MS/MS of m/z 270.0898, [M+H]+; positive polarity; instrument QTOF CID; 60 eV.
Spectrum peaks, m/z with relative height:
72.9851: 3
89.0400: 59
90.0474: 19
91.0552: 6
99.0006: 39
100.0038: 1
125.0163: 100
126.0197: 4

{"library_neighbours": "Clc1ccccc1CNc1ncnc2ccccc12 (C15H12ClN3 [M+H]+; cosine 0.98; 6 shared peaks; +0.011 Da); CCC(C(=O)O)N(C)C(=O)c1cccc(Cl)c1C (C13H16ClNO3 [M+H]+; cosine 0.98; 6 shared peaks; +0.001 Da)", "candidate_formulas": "C14H11F4N (-0.9 ppm), C9H17FNO5P (-1.2 ppm), C13H16ClNO3 (+2.4 ppm), C9H9F2N7O (-4.2 ppm), C8H16FN3O4S (-7.6 ppm); 25 CHNOPSFCl formulas within 10 ppm", "formula": "C13H16ClNO3", "fragments": "125.0163 C7H6Cl+, 99.0006 C5H4Cl+, 91.0552 C7H7+, 90.0474 C7H6+, 89.0400 C7H5+", "smiles": "COc1ccc(Cl)cc1CN1CCCC1C(=O)O"}
